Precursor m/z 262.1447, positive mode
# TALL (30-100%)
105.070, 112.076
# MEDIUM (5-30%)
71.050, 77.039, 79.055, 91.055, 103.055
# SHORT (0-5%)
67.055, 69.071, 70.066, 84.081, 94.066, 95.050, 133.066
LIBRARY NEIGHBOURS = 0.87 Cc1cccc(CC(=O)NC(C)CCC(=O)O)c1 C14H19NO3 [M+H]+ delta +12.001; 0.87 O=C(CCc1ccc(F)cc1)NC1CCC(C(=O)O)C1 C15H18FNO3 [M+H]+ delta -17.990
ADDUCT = [M+H]+
CANDIDATE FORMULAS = C15H19NO3 (+3.6 ppm), C13H21F2NS (+4.4 ppm), C13H16FN5 (-5.9 ppm), C10H20ClN5O (+6.8 ppm), C10H19F4NO2 (+8.5 ppm); 10 CHNOPSFCl formulas within 10 ppm
FORMULA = C15H19NO3
FRAGMENTS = 112.076 C6H10NO+; 105.070 C8H9+; 91.055 C7H7+
RDBE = 7
GROUPS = carboxylic acid, amide, benzene ring
SMILES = O=C(O)CC1CC(NC(=O)CCc2ccccc2)C1
INSTRUMENT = Bruker timsTOF Pro 2
COLLISION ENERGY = 40 eV
